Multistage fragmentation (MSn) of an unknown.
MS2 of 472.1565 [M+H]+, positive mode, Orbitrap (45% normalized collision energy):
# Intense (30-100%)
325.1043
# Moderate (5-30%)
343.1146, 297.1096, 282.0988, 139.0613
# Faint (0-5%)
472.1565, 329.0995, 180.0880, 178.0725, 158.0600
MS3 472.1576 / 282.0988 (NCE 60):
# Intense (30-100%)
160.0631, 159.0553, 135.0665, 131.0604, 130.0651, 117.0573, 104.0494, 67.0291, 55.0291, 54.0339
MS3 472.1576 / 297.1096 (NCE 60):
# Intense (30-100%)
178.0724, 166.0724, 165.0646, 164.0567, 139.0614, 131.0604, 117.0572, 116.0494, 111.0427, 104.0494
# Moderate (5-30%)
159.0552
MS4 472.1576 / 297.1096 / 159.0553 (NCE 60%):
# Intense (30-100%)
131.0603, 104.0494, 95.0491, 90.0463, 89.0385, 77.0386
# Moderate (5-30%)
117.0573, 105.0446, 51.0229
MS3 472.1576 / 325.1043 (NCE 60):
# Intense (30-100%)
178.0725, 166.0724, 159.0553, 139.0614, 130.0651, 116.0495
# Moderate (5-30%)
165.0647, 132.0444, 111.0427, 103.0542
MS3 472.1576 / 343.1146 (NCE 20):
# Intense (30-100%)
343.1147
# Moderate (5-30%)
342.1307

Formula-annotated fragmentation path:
C20H22N7O7+, minus C6H10N2O5 gives C14H12N5O2+
C20H22N7O7+, minus C6H9NO5 gives C14H13N6O2+, minus C5H6N4O gives C9H7N2O+
C20H22N7O7+, minus C5H9NO4 gives C15H13N6O3+
C20H22N7O7+, minus C5H7NO3 gives C15H15N6O4+
formula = C20H21N7O7
smiles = Nc1nc(=O)c2c([nH]1)NCC1CN(c3ccc(C(=O)NC(CCC(=O)O)C(=O)O)cc3)C(=O)N21
